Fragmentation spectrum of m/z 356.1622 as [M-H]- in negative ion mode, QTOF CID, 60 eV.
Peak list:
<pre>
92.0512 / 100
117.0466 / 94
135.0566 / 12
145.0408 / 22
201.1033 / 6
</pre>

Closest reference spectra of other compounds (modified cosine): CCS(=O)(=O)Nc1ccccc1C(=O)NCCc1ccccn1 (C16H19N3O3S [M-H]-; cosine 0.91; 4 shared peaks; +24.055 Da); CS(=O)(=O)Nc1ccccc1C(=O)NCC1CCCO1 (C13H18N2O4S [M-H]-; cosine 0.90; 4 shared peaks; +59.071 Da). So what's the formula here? C19H23N3O4. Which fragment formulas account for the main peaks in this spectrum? 201.1033 C12H13N2O-, 145.0408 C8H5N2O-, 135.0566 C7H7N2O-, 117.0466 C7H5N2-, 92.0512 C6H6N-. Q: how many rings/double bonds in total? 10. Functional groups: amide, benzene ring. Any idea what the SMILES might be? O=C(NCC1CCCO1)c1ccccc1NC(=O)Cc1c(C)noc1C.
